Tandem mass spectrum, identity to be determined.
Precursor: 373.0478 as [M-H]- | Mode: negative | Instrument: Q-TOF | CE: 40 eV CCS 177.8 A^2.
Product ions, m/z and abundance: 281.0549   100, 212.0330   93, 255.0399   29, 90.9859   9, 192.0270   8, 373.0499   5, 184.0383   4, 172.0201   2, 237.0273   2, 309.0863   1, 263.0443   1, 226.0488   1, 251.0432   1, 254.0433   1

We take [M-H]-, so the intact neutral weighs 373.0478 + 1.0073 = 374.0551 Da.
Accurate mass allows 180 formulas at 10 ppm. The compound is C15H13F3N2O4S (+0.7 ppm, 9 rings plus double bonds).
Consistent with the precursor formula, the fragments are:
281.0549 C13H8F3N2O2-, loss of C2H4O2S
212.0330 C10H5F3NO-, loss of C5H7NO3S
192.0270 C10H4F2NO-, loss of C5H8FNO3S
184.0383 C9H5F3N-, loss of C6H7NO4S
90.9859 C2H3O2S-, loss of C13H9F3N2O2
Best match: 4-[2-oxo-8-(trifluoromethyl)-1,2-dihydroquinoline-3-carbonyl]-1lambda6-thiomorpholine-1,1-dione (C15H13F3N2O4S), SMILES O=C(c1cc2cccc(C(F)(F)F)c2[nH]c1=O)N1CCS(=O)(=O)CC1
